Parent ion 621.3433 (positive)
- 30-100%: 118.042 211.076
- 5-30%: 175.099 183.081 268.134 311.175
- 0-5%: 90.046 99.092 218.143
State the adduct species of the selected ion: [2M+H]+. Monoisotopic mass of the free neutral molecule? 310.1681. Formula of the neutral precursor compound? C19H22N2O2. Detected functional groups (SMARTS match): amide, secondary amine, benzene ring. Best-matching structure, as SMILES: O=C(c1ccc(COc2ccccc2)cc1)N1CCCNCC1. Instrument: Bruker timsTOF Pro 2. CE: 60 eV. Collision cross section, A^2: 255.8.
